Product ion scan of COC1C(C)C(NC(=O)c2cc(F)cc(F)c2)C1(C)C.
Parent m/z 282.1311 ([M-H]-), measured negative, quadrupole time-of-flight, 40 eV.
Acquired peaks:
72.001[3]
73.008[8]
93.015[63]
113.021[100]
167.019[5]
196.058[7]
